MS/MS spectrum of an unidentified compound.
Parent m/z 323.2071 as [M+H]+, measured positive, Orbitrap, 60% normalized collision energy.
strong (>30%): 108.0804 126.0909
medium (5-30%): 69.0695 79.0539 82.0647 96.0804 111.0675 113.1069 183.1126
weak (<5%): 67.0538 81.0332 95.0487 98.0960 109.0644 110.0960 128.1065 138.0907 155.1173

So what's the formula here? C16H26N4O3. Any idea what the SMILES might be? CC(C)CCc1noc(CNC2C(=O)NCC23CCOCC3)n1.
